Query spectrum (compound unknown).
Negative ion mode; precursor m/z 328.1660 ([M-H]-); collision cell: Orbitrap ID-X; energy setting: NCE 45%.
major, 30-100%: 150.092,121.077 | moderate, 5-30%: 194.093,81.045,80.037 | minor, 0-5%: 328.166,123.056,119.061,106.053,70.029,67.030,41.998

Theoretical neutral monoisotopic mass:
329.1739
Parent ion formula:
C18H22N3O3-
Write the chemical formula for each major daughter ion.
150.092 C9H12NO-; 121.077 C7H9N2-; 81.045 C4H5N2-
m/z 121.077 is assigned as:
C7H9N2-
The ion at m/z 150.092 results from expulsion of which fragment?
C9H10N2O2
Do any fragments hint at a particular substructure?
41.998 = cyanate
Which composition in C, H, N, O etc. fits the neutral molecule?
C18H23N3O3
Total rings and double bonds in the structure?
9
Groups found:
carboxylic acid, amide, pyrrolidine, imidazole
Structure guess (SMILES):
Cn1cncc1C1CN(C(=O)C2CC3C=CC2CC3)CC1C(=O)O
